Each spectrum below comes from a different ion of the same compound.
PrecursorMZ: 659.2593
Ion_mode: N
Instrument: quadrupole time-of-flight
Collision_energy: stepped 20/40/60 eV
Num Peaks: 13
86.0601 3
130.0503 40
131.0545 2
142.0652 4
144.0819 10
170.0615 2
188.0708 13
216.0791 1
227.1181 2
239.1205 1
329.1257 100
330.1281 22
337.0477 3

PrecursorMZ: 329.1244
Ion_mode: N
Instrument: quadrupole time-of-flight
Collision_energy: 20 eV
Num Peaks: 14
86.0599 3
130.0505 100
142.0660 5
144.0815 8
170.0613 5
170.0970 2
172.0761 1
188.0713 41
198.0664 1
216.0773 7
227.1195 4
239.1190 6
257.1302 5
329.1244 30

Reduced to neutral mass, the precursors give 330.1333 from 659.2593 as [2M-H]-; 330.1317 from 329.1244 as [M-H]-.
Anyone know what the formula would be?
C16H18N4O4
Top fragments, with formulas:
from the [M-H]- precursor, 130.0505 C5H8NO3-; 86.0599 C4H8NO-
Structure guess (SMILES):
Cc1c(CC(=O)N2CCOCC2C(=O)O)nnn1-c1ccccc1
Can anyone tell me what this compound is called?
4-[2-(5-methyl-1-phenyl-1H-1,2,3-triazol-4-yl)acetyl]morpholine-3-carboxylic acid
